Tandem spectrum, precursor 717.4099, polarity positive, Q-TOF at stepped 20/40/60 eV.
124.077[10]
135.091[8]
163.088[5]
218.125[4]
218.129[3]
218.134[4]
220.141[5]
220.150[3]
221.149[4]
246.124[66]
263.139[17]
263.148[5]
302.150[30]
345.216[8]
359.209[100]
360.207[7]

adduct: [2M+H]+
formula: C19H26N4O3
fragments: 359.209 C19H27N4O3+, 302.150 C16H20N3O3+, 263.139 C14H19N2O3+, 246.124 C13H16N3O2+, 124.077 C7H10NO+
groups: amide; lactam; pyrazole
smiles: Cc1c(C2C(C(=O)NCC3=CCCOC3)CC(=O)N2C2CC2)cnn1C
